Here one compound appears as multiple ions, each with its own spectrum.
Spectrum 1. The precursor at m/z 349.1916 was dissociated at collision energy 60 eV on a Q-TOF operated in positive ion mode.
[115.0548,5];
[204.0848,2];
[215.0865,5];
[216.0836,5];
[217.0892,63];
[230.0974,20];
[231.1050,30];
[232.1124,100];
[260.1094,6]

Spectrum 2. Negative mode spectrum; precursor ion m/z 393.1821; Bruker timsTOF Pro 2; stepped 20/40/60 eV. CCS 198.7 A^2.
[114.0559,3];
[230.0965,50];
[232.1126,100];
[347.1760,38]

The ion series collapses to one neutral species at 348.1843 from 349.1916 as [M+H]+, 348.1839 from 393.1821 as [M+HCOO]-.
Candidate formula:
C22H24N2O2
Which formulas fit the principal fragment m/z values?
from the [M+HCOO]- precursor, 347.1760 C22H23N2O2-; 232.1126 C17H14N-; 230.0965 C17H12N-; 114.0559 C5H8NO2-
Give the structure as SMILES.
Cc1nc2ccccc2c(-c2ccccc2)c1CC(=O)NC(C)CCO
